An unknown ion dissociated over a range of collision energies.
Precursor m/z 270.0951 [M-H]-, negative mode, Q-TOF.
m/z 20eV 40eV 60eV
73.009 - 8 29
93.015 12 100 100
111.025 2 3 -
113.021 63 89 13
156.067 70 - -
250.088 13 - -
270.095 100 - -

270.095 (C13H14F2NO3-) rules the low-energy spectrum, and 93.015 (C6H2F-) rules the high-energy one.
Fragmentation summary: 250.088 C13H13FNO3-; 156.067 C7H10NO3-; 113.021 C6H3F2-; 93.015 C6H2F-. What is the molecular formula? C13H15F2NO3. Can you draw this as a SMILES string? O=C(NCC1(O)CCOCC1)c1cc(F)ccc1F.
